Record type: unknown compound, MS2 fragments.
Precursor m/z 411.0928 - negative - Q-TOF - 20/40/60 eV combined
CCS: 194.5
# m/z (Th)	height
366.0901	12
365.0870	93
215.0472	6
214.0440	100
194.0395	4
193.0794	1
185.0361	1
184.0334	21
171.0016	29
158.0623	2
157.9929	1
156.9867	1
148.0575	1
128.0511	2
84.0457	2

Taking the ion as [M+HCOO]-, the neutral mass is 411.0928 - 44.9982 = 366.0946 Da.
Taking C18H17ClF2N2O2 from the 141 candidates at 10 ppm (-0.2 ppm error, RDBE 10).
Working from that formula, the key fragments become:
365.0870 C18H16ClF2N2O2-, loss of formic acid from the adduct (CH2O2)
214.0440 C10H10ClFNO-, loss of C9H8FNO3
184.0334 C9H8ClFN-, loss of C10H10FNO4
171.0016 C8H5ClFO-, loss of C11H13FN2O3
On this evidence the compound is 2-(3-chloro-4-fluorophenyl)-N-[(2-fluorophenyl)methyl]morpholine-4-carboxamide (C18H17ClF2N2O2), SMILES O=C(NCc1ccccc1F)N1CCOC(c2ccc(F)c(Cl)c2)C1.
